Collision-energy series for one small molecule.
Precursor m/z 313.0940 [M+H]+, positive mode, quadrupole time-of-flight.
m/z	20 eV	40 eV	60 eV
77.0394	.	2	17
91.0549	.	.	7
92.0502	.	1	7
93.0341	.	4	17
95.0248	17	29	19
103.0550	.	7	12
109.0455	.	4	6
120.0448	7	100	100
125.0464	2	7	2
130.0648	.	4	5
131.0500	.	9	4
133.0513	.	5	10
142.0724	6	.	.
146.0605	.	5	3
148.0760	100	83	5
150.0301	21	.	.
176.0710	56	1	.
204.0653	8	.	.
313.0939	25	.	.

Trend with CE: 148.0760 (C9H10NO+) dominant early, 120.0448 (C7H6NO+) dominant late.
Q: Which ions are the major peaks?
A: 176.0710 C10H10NO2+, 150.0301 C6H4N3O2+, 148.0760 C9H10NO+, 120.0448 C7H6NO+, 103.0550 C8H7+, 93.0341 C6H5O+, 77.0394 C6H5+
Q: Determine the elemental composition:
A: C15H12N4O4
Q: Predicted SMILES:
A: CC1Oc2ccccc2N(Cc2nc(-c3cocn3)no2)C1=O
